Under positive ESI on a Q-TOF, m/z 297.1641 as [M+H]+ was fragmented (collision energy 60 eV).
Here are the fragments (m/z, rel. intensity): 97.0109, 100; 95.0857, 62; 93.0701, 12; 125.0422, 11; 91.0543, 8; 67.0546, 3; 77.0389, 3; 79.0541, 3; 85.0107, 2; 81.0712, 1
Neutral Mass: 296.1558
Precursor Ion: C15H25N2O2S+
Fragments: 125.0422 C7H9S+; 97.0109 C5H5S+; 95.0857 C7H11+; 93.0701 C7H9+; 91.0543 C7H7+; 77.0389 C6H5+; 67.0546 C5H7+
Formula: C15H24N2O2S
Rdbe: 5
Groups: alcohol, urea, thiophene
Smiles: CC(CNC(=O)NC1CCCCC1CO)c1ccsc1
